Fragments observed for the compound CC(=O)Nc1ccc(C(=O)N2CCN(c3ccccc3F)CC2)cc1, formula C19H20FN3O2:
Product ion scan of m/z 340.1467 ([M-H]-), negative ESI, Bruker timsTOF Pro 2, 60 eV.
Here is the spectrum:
MZ | I(rel)
:-: | :-:
90.0348 | 8
91.0428 | 9
92.0508 | 48
110.0407 | 17
116.0504 | 11
118.0295 | 48
120.0459 | 11
131.0609 | 5
133.0533 | 100
146.0606 | 8
157.0772 | 6
298.1363 | 8
